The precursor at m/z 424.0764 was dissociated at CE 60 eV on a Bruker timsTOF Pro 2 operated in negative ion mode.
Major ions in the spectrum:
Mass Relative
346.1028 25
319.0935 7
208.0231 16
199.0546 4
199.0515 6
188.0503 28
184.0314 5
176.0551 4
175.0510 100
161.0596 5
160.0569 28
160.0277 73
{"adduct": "[M-H]-", "neutral_mass": "425.0846", "precursor_ion": "C21H15FN3O4S-", "fragments": "199.0515 C11H7N2O2-; 175.0510 C9H7N2O2-; 160.0277 C8H4N2O2-", "formula": "C21H16FN3O4S", "rdbe": "15", "groups": "amide; imide; benzene ring; thiazole; aryl fluoride", "smiles": "Cc1sc(=O)n(CC(=O)Nc2ccc3c(c2)C(=O)N(C)C3=O)c1-c1ccc(F)cc1"}
